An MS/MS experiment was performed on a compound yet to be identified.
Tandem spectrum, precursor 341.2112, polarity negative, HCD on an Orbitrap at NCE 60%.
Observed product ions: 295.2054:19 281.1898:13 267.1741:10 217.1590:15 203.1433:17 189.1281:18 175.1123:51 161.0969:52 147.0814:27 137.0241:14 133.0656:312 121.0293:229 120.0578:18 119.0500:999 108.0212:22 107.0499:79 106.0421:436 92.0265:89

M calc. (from [M-H]-): 341.2112 + 1.0073 = 342.2185 Da
The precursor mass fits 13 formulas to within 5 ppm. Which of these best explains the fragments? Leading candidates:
C16H31N4O2P 0.0 ppm, 99%
C15H27FN6O2 +1.5 ppm, 99%
C22H30O3 -3.0 ppm, 100%
Tied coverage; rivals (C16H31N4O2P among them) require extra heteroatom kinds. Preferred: C22H30O3, -3.0 ppm, RDBE 8.
Annotated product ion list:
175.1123 C12H15O-, loss of C10H14O2
161.0969 C11H13O-, loss of C11H16O2
133.0656 C9H9O-, loss of C13H20O2
121.0293 C7H5O2-, loss of C15H24O
119.0500 C8H7O-, loss of C14H22O2
107.0499 C7H7O-, loss of C15H22O2
106.0421 C7H6O-, loss of C15H23O2
92.0265 C6H4O-, loss of C16H25O2
Product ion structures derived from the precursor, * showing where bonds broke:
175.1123 *CCCCCCc1cccc(O)c1*
161.0969 *CCCCCc1cccc(O)c1*
133.0656 *CCCc1cccc(O)c1*
119.0500 *CCc1cccc(O)c1*
Natural-product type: Polyketides > Aromatic polyketides
Name: 2-Hydroxy-6-pentadeca-8,11,14-trienylbenzoic acid; Formula: C22H30O3; SMILES: C=CCC=CCC=CCCCCCCCc1cccc(O)c1C(=O)O
